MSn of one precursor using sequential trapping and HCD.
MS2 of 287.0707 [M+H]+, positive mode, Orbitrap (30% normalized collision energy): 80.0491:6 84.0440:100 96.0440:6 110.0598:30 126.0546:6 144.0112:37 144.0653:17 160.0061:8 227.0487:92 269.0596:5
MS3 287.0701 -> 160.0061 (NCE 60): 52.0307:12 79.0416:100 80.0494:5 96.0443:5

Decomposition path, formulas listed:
C11H15N2O5S+ -(C6H9NO2)-> C5H6NO3S+
Formula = C11H14N2O5S
Smiles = O=C(O)CC1CN(S(=O)(=O)c2cccnc2)CCO1
